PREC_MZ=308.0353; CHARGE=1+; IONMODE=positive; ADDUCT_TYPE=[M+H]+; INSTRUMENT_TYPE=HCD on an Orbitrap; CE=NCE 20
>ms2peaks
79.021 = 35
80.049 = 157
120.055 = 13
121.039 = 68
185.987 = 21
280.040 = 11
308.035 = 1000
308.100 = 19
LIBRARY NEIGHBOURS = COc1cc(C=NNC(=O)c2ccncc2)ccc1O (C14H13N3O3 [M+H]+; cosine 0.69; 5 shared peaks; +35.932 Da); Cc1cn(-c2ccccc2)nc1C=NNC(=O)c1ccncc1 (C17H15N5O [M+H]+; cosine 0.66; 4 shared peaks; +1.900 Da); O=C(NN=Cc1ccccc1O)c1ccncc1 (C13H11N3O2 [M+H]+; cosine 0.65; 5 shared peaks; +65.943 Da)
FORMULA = C14H11Cl2N3O
FRAGMENTS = 121.039 C6H5N2O+, 80.049 C5H6N+
GROUPS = amide, benzene ring, pyridine, aryl chloride
SMILES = c1cnccc1C(=O)NN=C(C)c1ccc(Cl)c(Cl)c1
